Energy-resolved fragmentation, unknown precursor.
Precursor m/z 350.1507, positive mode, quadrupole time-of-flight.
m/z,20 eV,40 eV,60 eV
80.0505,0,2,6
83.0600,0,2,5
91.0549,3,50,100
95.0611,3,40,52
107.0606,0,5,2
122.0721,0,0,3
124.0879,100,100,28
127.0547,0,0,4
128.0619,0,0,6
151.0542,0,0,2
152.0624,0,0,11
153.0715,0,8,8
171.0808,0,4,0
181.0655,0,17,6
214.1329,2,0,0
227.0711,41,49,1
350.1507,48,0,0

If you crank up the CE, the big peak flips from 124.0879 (C6H10N3+) to 91.0549 (C7H7+).
{"adduct": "[M+H]+", "fragments": "227.0711 C14H11O3+, 181.0655 C13H9O+, 152.0624 C12H8+, 124.0879 C6H10N3+, 95.0611 C5H7N2+, 91.0549 C7H7+", "formula": "C20H19N3O3", "smiles": "O=C(c1cc(OCc2ccccc2)ccc1O)N1CCc2[nH]ncc2C1"}
